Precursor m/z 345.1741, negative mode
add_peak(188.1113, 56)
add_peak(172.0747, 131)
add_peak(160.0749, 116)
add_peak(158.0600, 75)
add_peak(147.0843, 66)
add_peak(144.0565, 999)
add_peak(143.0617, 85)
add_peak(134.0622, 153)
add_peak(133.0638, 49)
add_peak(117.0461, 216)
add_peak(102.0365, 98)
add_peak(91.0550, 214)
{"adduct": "[M-H]-", "formula": "C21H22N4O", "precursor_ion": "C21H21N4O-", "groups": "amide; benzene ring; piperidine", "smiles": "Cc1ccccc1C(=O)NC1CCN(c2cnc3ccccc3n2)CC1", "name": "2-methyl-N-[1-(quinoxalin-2-yl)piperidin-4-yl]benzamide", "instrument": "Bruker timsTOF Pro 2", "collision_energy": "60 eV", "ccs": "193.4"}
